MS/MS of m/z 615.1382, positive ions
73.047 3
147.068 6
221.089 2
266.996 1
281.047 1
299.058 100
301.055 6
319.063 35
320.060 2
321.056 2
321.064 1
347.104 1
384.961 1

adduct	[2M+Na]+
formula	C12H13FN4O2S
smiles	CC1(F)CCN(C(=O)c2nnc(-c3cscn3)o2)CC1
name	4-fluoro-4-methyl-1-[5-(1,3-thiazol-4-yl)-1,3,4-oxadiazole-2-carbonyl]piperidine
instrument	Bruker timsTOF Pro 2
collision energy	60 eV
ccs	244.4
